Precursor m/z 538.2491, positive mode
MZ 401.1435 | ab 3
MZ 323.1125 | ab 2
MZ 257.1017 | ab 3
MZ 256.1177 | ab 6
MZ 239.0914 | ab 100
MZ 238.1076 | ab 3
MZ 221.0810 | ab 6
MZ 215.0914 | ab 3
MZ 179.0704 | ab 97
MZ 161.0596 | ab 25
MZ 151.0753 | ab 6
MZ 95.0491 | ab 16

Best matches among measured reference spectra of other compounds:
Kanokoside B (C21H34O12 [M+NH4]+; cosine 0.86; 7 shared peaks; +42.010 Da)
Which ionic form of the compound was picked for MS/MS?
[M+NH4]+
Mass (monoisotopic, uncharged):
520.2156
Candidate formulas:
C23H36O13 (-0.6 ppm), C20H37FO14 (-2.8 ppm), C20H36N6O6S2 (+2.9 ppm), C22H40ClF2O7P (-3.0 ppm); 180 CHNOPSFCl formulas within 5 ppm
Which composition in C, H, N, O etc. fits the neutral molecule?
C23H36O13
Major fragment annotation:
239.0914 C12H15O5+, 179.0704 C10H11O3+, 161.0596 C10H9O2+
Name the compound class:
Prenol lipids / Terpene glycosides
Origin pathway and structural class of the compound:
Terpenoids / Monoterpenoids
Annotated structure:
CC(=O)OCC1(O)C(O)CC2C(COC3OC(CO)C(O)C(O)C3O)=COC(OC(=O)CC(C)C)C21
What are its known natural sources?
Viburnum suspensum
Instrument:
Orbitrap ID-X
Which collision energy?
20% (normalized)
